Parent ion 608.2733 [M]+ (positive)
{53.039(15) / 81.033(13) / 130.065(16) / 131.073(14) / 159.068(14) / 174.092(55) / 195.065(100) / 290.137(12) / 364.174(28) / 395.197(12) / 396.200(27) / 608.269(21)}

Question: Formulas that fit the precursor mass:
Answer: C32H46FO6PS (+0.3 ppm), C37H40F4OS (+0.4 ppm), C33H40N2O9 (+0.8 ppm), C30H37F5N6S (+2.9 ppm), C35H32N10O (-3.6 ppm); 277 CHNOPSFCl formulas within 5 ppm
Question: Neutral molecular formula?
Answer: C33H40N2O9
Question: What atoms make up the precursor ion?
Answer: C33H40N2O9+
Question: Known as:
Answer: reserpine
Question: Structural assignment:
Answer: COC(=O)C1C2CC3c4[nH]c5cc(OC)ccc5c4CCN3CC2CC(OC(=O)c2cc(OC)c(OC)c(OC)c2)C1OC
Question: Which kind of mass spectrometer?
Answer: Orbitrap ID-X, MSn scans merged into one pseudo-MS2
Question: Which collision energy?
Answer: stepped or merged NCE 20/40/45/60
